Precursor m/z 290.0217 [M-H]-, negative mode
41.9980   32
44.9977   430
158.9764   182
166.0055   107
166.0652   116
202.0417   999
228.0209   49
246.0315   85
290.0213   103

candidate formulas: C15H11ClFNS (+1.7 ppm), C14H10ClNO4 (-3.0 ppm), C15H5N3O4 (+3.3 ppm), C13H7F2N3OS (+4.1 ppm); 27 CHNOPSFCl formulas within 5 ppm
formula: C14H10ClNO4
fragments: 246.0315 C13H9ClNO2-; 228.0209 C13H7ClNO-; 202.0417 C12H9ClN-; 166.0652 C12H8N-; 44.9977 CHO2-
name: Lobenzarit
smiles: O=C(O)c1ccccc1Nc1cc(Cl)ccc1C(=O)O
instrument: Orbitrap ID-X
collision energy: NCE 30%
